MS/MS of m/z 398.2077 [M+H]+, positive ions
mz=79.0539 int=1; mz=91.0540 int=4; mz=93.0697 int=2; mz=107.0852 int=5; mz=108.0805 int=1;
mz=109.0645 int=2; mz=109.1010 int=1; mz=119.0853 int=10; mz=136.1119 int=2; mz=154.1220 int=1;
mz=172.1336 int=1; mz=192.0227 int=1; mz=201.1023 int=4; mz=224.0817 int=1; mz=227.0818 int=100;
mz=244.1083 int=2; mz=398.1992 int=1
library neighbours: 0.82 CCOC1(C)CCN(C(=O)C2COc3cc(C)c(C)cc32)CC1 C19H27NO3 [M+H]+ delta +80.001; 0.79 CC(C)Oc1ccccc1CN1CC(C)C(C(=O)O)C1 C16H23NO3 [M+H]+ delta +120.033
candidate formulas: C22H27N3O4 (+0.7 ppm), C17H28ClN7O2 (+2.8 ppm), C19H34ClF2NOS (-3.4 ppm), C15H24FN9O3 (+4.6 ppm); 33 CHNOPSFCl formulas within 5 ppm
formula: C22H27N3O4
fragments: 227.0818 C13H11N2O2+; 119.0853 C9H11+; 107.0852 C8H11+
groups: alcohol, urea, benzene ring, pyridine
smiles: Cc1cc(Oc2ccncc2)ccc1NC(=O)NCC12CCC(CO)(CC1)OC2
instrument: Orbitrap ID-X
collision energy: 45% (normalized)
